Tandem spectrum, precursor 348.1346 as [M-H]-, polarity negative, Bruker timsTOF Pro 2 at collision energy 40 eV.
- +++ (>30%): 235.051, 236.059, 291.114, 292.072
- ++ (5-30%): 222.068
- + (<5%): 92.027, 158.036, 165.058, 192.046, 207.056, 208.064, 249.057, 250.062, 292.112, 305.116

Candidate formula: C20H19N3O3. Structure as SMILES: Cc1nnc(-c2ccc(NC(=O)c3ccc(OCC4CC4)cc3)cc2)o1.
